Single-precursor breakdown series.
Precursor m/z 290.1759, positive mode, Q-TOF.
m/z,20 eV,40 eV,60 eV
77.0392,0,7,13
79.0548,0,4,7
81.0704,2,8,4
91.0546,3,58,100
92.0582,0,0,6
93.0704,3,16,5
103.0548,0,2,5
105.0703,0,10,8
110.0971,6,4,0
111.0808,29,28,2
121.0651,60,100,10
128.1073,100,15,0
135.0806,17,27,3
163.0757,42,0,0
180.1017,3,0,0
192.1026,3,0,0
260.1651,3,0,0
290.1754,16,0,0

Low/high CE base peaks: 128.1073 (C7H14NO+) / 91.0546 (C7H7+).
What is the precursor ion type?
[M+H]+
Base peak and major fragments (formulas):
163.0757 C10H11O2+; 135.0806 C9H11O+; 128.1073 C7H14NO+; 121.0651 C8H9O+; 111.0808 C7H11O+; 105.0703 C8H9+; 93.0704 C7H9+; 91.0546 C7H7+
Molecular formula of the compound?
C17H23NO3
SMILES:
COc1ccccc1CCC(=O)NC1CC12CCOCC2
